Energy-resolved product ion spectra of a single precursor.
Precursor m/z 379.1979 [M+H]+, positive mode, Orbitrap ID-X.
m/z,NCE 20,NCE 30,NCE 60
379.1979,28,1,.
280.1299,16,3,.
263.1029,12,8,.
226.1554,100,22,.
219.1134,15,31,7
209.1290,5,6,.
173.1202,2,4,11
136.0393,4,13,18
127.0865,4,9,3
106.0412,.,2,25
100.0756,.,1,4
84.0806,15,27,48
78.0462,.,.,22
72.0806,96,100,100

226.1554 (C11H20N3O2+) is most intense at low collision energy but is overtaken by 72.0806 (C4H10N+) at high collision energy.
MS2 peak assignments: 280.1299 C13H18N3O4+, 263.1029 C13H15N2O4+, 226.1554 C11H20N3O2+, 219.1134 C12H15N2O2+, 136.0393 C7H6NO2+, 106.0412 C7H6O+, 84.0806 C5H10N+, 78.0462 C6H6+
Top-ranked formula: C18H26N4O5
What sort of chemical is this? Amino acids, peptides, and analogues
SMILES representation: NC(CCCCNC(=O)OCc1ccc([N+](=O)[O-])cc1)C(=O)N1CCCC1
